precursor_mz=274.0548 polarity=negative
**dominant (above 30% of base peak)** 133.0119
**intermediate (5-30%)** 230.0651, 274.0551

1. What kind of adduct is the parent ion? [M-H]-
2. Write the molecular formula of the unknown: C14H13NO3S
3. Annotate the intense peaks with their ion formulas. 230.0651 C13H12NOS-, 133.0119 C8H5S-
4. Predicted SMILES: O=C(O)C1CCN(C(=O)c2cc3ccccc3s2)C1
5. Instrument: Bruker timsTOF Pro 2
6. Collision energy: stepped 20/40/60 eV
7. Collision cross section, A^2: 169.7
